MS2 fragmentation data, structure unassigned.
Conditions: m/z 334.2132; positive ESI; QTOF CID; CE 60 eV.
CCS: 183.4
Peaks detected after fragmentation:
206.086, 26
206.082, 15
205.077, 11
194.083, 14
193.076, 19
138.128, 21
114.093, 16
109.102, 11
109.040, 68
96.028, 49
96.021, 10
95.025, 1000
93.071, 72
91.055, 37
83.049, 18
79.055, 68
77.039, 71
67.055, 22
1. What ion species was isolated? [M+H]+
2. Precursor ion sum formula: C18H28N3O3+
3. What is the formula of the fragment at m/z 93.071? C7H9+
4. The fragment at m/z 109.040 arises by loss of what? C13H23NO2
5. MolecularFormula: C18H27N3O3
6. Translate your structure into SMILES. c1(C(=O)N2CCC(O)(C3CCC3)CC2)ccnn1C1CCOCC1
